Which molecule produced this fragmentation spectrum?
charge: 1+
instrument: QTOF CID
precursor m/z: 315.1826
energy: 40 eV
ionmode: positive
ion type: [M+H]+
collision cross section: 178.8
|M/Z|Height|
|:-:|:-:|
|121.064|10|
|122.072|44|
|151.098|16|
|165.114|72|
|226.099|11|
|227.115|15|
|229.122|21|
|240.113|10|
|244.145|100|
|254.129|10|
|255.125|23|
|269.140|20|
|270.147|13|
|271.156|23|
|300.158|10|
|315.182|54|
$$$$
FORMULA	C17H22N4O2
NAME	4-[2-(3-methoxyphenyl)morpholin-4-yl]-N,N-dimethylpyrimidin-2-amine
SMILES	COc1cccc(C2CN(c3ccnc(N(C)C)n3)CCO2)c1
